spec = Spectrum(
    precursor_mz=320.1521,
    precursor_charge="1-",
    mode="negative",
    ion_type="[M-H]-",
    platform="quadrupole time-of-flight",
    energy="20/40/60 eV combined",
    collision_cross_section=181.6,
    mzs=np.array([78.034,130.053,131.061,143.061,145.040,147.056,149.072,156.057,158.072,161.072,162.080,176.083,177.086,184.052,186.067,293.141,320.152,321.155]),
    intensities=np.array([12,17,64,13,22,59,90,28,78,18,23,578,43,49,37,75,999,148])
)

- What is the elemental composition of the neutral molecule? C18H19N5O
- Contained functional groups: nitrile, benzene ring, imidazole
- Inferred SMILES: CCc1nn(CCc2nc3ccccc3[nH]2)c(=O)c(C#N)c1CC
